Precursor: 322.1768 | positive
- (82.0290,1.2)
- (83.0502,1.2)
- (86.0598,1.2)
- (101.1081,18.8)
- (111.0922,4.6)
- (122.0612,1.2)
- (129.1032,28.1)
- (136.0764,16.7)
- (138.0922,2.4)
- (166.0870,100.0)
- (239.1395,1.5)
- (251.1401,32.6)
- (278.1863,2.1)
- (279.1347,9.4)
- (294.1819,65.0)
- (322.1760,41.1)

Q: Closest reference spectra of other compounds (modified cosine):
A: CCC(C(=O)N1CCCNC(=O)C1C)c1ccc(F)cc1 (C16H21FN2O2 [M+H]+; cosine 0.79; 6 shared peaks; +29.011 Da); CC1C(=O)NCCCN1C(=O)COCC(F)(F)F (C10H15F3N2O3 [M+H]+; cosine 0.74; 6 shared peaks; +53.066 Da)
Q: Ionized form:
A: [M+H]+
Q: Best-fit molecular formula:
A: C16H23N3O4
Q: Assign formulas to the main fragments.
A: 294.1819 C15H24N3O3+, 251.1401 C13H19N2O3+, 166.0870 C9H12NO2+
Q: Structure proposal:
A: Cc1cc(C2(C(=O)N3CCCNC(=O)C3C)CCOCC2)on1
Q: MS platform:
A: Bruker timsTOF Pro 2
Q: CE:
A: 20 eV
Q: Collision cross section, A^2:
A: 171.8
